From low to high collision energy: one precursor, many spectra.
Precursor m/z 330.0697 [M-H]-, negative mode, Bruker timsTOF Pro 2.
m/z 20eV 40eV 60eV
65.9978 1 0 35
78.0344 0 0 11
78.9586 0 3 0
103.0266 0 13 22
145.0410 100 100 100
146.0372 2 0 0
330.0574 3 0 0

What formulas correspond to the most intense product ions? 145.0410 C8H5N2O-; 78.0344 C5H4N-; 65.9978 C3NO-. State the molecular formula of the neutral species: C16H11F2N3O3. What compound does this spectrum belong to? N-(3,5-difluoro-4-methoxyphenyl)-5-(pyridin-4-yl)-1,2-oxazole-3-carboxamide. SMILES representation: o1nc(C(=O)Nc2cc(F)c(OC)c(F)c2)cc1-c1ccncc1.
